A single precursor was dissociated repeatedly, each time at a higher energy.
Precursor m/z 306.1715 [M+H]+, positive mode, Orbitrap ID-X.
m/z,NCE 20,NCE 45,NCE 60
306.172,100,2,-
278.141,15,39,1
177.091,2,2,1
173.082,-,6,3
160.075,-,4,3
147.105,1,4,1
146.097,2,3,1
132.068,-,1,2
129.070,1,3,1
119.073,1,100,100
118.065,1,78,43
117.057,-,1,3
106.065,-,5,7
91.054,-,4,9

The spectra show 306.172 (C18H20N5+) as the strongest signal at low energy, with 119.073 (C8H9N+) taking its place at high energy.
FRAGMENTS: 278.141 C16H16N5+, 119.073 C8H9N+, 118.065 C8H8N+
FORMULA: C18H19N5
SMILES: c1cc(NCc2ccc(C3CCC3)nc2)cc(-c2ncn[nH]2)c1
